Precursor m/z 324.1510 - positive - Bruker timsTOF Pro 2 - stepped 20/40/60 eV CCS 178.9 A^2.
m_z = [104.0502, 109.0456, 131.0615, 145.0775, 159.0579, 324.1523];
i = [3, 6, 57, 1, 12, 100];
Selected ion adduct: [M+H]+
Chemical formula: C19H18FN3O
Proposed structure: c12ncccc1c(CC(=O)N(Cc1ccccc1F)C1CC1)c[nH]2
